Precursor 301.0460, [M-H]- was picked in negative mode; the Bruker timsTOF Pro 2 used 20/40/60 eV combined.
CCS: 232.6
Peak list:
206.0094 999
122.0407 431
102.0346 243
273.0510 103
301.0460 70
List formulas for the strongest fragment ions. 273.0510 C11H11F2N2O2S-; 206.0094 C7H6F2NO2S-
Identify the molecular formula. C12H12F2N2O3S
How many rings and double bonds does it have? 7
Compound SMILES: c1cc(C(F)F)ccc1S(=O)(=O)NCCc1cnoc1
Give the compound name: 4-(difluoromethyl)-N-[2-(1,2-oxazol-4-yl)ethyl]benzene-1-sulfonamide
